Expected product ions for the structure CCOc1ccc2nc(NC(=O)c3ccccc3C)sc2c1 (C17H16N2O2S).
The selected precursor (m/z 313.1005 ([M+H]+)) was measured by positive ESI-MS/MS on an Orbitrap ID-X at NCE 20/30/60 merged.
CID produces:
Mass | abundance %
91.0538 | 43
109.0645 | 11
119.0490 | 100
313.1003 | 24
